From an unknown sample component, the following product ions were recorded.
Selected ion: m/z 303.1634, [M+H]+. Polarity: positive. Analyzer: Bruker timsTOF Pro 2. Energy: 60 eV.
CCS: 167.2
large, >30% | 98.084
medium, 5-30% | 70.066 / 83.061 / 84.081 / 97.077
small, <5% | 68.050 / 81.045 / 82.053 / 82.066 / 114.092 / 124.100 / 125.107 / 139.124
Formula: C13H20F2N4O2
Smiles: CCC(C(=O)O)N1CCN(Cc2nccn2C(F)F)CC1
